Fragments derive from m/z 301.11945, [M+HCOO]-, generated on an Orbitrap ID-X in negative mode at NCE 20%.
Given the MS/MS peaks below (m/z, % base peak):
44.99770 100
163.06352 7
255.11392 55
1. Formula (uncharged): C15H16N2O2
2. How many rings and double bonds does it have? 9
3. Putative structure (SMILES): c1ccncc1COc1cccc(NC(=O)CC)c1
